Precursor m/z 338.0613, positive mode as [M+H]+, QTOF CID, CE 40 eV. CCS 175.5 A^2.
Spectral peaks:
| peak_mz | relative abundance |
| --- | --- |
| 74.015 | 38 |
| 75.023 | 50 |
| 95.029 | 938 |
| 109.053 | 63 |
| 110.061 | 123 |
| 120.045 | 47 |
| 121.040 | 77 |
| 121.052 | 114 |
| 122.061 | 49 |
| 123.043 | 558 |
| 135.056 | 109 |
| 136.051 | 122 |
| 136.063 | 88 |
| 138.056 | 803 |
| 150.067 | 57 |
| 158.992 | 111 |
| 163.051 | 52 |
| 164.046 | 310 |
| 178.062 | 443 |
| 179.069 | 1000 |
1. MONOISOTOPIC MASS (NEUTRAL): 337.0533
2. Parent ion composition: C14H13FN3O4S+
3. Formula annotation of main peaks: 178.062 C8H8N3O2+, 158.992 C6H4FO2S+, 136.063 C7H8N2O+, 121.040 C6H5N2O+, 95.029 C6H4F+, 75.023 C6H3+
4. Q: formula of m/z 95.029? C6H4F+
5. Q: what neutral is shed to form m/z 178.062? C6H5FO2S
6. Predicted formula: C14H12FN3O4S
7. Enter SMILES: Cc1cc(-c2nnc(NS(=O)(=O)c3ccc(F)cc3)o2)c(C)o1
